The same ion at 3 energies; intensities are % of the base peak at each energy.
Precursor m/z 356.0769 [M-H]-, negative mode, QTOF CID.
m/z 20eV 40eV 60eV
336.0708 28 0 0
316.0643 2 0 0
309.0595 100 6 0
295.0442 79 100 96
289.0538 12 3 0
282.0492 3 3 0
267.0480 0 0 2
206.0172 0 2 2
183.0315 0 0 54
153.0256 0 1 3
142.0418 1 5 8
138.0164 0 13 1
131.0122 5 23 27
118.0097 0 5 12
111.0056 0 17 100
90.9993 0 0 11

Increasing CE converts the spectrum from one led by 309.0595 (C16H7F2N4O-) to one led by 111.0056 (C6HF2-).
Q: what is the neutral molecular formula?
C17H10F3N5O
What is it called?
N-[1-(4-cyanophenyl)-3-methyl-1H-1,2,4-triazol-5-yl]-2,4,6-trifluorobenzamide
Structure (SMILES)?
Cc1nc(NC(=O)c2c(F)cc(F)cc2F)n(-c2ccc(C#N)cc2)n1
